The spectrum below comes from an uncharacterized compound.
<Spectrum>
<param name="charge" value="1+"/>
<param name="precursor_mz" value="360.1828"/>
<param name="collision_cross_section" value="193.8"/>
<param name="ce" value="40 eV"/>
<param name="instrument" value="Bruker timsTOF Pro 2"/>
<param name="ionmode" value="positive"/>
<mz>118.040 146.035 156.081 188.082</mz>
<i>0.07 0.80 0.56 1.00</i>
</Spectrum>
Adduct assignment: [M+H]+. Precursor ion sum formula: C21H22N5O+. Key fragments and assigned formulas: 188.082 C10H10N3O+, 156.081 C11H10N+, 146.035 C7H4N3O+, 118.040 C6H4N3+. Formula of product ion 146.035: C7H4N3O+. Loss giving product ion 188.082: C11H12N2. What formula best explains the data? C21H21N5O. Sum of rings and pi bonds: 14. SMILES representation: CC(C)n1ncc2cc(C(=O)NCCc3cccc4cccnc34)cnc21.
